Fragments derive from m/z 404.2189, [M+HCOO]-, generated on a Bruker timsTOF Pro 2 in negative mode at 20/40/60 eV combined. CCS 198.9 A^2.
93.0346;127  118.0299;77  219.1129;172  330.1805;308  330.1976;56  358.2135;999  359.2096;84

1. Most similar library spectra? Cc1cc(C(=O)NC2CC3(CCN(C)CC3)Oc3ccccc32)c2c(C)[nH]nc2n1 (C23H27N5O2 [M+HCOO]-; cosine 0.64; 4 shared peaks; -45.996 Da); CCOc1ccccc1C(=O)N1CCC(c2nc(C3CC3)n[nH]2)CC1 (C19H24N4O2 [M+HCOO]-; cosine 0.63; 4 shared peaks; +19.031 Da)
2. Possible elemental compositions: C20H29N3O3 (-0.5 ppm), C14H30N7O2P (+2.3 ppm), C17H30FN3O4 (-3.7 ppm), C10H30FN9O2S (-5.6 ppm), C14H31F2N3O5 (-6.9 ppm); 27 CHNOPSFCl formulas within 10 ppm
3. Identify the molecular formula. C20H29N3O3
4. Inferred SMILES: CCOc1ccccc1C(=O)NCC1(NC(=O)C2CCN(C)C2)CCC1
